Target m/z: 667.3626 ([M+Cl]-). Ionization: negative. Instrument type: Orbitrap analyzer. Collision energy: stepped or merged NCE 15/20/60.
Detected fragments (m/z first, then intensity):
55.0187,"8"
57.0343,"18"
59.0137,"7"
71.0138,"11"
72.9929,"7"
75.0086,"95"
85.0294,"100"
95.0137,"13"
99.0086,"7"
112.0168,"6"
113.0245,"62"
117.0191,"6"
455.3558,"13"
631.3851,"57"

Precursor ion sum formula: C36H56ClO9-
Characteristic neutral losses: ClH (hydrogen chloride) to 631.3851
Telltale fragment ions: 113.0245 = hexuronic-acid or hexose ring fragment; 59.0137 = acetate or sugar cross-ring ion
State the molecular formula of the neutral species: C36H56O9
Compound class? Prenol lipids / Terpene glycosides
Compound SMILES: CC1(C)CCC2(C(=O)O)CCC3(C)C(=CCC4C5(C)CCC(OC6OC(C(=O)O)C(O)C(O)C6O)C(C)(C)C5CCC43C)C2C1
What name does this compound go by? Calenduloside E
